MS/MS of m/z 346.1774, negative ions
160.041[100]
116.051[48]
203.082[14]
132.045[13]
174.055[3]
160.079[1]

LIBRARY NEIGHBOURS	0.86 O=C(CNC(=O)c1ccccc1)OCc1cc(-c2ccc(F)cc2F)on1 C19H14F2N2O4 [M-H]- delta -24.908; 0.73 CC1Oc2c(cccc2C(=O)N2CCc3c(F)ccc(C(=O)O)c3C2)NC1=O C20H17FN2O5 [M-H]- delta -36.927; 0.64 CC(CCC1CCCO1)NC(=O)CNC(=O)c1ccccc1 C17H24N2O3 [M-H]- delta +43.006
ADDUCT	[M-H]-
CANDIDATE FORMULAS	C18H25N3O4 (+0.5 ppm), C11H22FN9O3 (+4.9 ppm), C10H26FN5O7 (+8.8 ppm); 36 CHNOPSFCl formulas within 10 ppm
FORMULA	C18H25N3O4
FRAGMENTS	203.082 C11H11N2O2-; 160.041 C9H6NO2-; 116.051 C8H6N-
GROUPS	amide; carbamate; benzene ring; piperazine
SMILES	CC(C)COC(=O)N1CCN(C(=O)CNC(=O)c2ccccc2)CC1
NAME	2-methylpropyl 4-[2-(phenylformamido)acetyl]piperazine-1-carboxylate
INSTRUMENT	Bruker timsTOF Pro 2
COLLISION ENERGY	40 eV
CCS	189.4
